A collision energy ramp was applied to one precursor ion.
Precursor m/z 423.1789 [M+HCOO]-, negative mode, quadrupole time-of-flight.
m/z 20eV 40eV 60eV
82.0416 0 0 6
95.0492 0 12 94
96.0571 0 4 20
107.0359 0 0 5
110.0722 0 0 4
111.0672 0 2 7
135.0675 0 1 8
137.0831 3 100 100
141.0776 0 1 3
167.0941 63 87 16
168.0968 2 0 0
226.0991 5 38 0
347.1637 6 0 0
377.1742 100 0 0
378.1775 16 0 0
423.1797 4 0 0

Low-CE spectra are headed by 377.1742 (C20H21N6O2-); high-CE spectra are headed by 137.0831 (C6H9N4-).
fragments: 377.1742 C20H21N6O2-; 226.0991 C13H12N3O-; 167.0941 C7H11N4O-; 137.0831 C6H9N4-; 96.0571 C4H6N3-
formula: C20H22N6O2
smiles: O=C(NCc1ccc(-c2ccncc2)cc1)NCc1nnc2n1CCOCC2
